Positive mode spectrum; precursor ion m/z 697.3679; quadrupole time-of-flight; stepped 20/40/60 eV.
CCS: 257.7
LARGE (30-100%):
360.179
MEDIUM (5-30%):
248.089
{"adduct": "[2M+Na]+", "neutral_mass": "337.1889", "formula": "C18H27NO5", "smiles": "C(C)(C(=O)OC1CCCC(OC)C1)N1C(=O)C2CCCCC2C1=O"}
